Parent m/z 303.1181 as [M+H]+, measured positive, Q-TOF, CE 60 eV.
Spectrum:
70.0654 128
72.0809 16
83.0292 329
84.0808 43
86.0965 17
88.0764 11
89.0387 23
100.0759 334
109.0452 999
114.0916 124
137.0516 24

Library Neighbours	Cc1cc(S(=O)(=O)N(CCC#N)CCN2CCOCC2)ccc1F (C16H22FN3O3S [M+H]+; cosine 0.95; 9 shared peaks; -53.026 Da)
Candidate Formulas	C13H19FN2O3S (+2.6 ppm), C8H20ClFN6OS (+5.4 ppm), C9H19FN2O8 (-5.7 ppm), C13H14N6O3 (-6.3 ppm); 48 CHNOPSFCl formulas within 10 ppm
Formula	C13H19FN2O3S
Diagnostic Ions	109.0452 = fluorobenzyl, 100.0759 = methylene-morpholinium
Smiles	Cc1cc(S(=O)(=O)NCCN2CCOCC2)ccc1F
Name	4-fluoro-3-methyl-N-[2-(morpholin-4-yl)ethyl]benzene-1-sulfonamide
